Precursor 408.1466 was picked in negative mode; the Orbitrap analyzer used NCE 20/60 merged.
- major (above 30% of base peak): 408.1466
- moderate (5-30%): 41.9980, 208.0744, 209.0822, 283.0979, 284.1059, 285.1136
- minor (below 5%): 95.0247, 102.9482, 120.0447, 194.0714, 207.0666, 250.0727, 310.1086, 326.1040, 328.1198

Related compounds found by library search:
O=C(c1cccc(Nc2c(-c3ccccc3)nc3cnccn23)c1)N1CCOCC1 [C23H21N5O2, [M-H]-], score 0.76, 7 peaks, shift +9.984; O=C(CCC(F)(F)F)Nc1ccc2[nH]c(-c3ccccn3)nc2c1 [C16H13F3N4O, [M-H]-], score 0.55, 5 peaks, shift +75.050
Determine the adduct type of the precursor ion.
[M-H]-
Possible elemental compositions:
C24H19N5O2 (0.0 ppm), C20H24FNO7 (+0.5 ppm), C21H23ClF3N3 (+1.5 ppm), C14H31ClF2N3O2PS (+1.9 ppm), C15H24F5NO6 (+3.7 ppm); 68 CHNOPSFCl formulas within 5 ppm
Assigned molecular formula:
C24H19N5O2
Identify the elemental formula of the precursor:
C24H18N5O2-
SMILES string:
O=C(NCc1ccco1)c1cccc(Nc2c(-c3ccccc3)nc3cnccn23)c1
Name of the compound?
N-[(FURAN-2-YL)METHYL]-3-({2-PHENYLIMIDAZO[1,2-A]PYRAZIN-3-YL}AMINO)BENZAMIDE
